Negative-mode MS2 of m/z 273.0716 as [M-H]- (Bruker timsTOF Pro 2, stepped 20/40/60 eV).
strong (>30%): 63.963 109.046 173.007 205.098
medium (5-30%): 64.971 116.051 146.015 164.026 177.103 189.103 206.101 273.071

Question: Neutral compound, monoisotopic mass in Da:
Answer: 274.0787
Question: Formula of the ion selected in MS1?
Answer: C11H14FN2O3S-
Question: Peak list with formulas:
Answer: 146.015 C4H6N2O2S-, 109.046 C7H6F-, 63.963 O2S-
Question: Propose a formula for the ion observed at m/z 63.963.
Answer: O2S-
Question: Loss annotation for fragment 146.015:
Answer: C7H8FO
Question: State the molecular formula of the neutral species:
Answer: C11H15FN2O3S
Question: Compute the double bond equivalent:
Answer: 5
Question: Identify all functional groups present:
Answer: amide; sulfonamide; benzene ring; aryl fluoride
Question: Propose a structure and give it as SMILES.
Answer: CCNC(=O)CNS(=O)(=O)Cc1ccccc1F
